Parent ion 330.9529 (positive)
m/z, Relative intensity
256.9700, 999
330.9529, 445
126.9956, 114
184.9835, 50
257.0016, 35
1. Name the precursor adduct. [M+H]+
2. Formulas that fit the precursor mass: C12H8Cl2N2OS2 (+0.3 ppm), C9H3ClN4O6S (-1.7 ppm), C8H9ClFN2O3PS2 (-2.6 ppm), C7H3Cl2F3N6S (-3.9 ppm); 33 CHNOPSFCl formulas within 5 ppm
3. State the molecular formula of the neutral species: C12H8Cl2N2OS2
4. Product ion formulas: 256.9700 C10H7Cl2N2S+, 184.9835 C6H5N2OS2+, 126.9956 C4H3N2OS+
5. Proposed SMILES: O=C1CSC(c2ccc(Cl)cc2Cl)N1c1nccs1
6. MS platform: Orbitrap ID-X
7. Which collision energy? 20% (normalized)
